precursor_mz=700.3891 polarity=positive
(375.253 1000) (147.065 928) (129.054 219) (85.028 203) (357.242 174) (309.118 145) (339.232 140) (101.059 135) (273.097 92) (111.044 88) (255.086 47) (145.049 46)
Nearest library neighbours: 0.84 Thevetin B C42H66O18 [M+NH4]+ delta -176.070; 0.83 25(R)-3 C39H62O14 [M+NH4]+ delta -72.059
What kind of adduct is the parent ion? [M+NH4]+
So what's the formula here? C35H54O13
Best-matching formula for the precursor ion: C35H58NO13+
Superclass/class: Lipids and lipid-like molecules > Steroids and steroid derivatives > Steroid lactones
NPClassifier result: Terpenoids / Steroids
Structural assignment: C1CC2(C)C(CCC3C2CCC2(C)C(C4=CC(=O)OC4)CCC32O)CC1OC1OC(C)C(O)C(O)C1OC1OC(CO)C(O)C(O)C1O
Has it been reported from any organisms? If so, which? Digitalis lanata
Which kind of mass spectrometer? Orbitrap ID-X
Energy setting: NCE 15
